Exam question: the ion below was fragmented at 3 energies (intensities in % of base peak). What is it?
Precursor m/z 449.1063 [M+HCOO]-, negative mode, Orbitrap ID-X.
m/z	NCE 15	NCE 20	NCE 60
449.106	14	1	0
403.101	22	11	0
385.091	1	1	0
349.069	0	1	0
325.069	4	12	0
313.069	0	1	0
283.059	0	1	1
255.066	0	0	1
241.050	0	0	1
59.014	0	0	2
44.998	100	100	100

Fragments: 403.101 C21H20FO5S-
Formula: C21H21FO5S
Smiles: OCC1OC(c2ccc(F)c(Cc3cc4ccccc4s3)c2)C(O)C(O)C1O
Name: Ipragliflozin
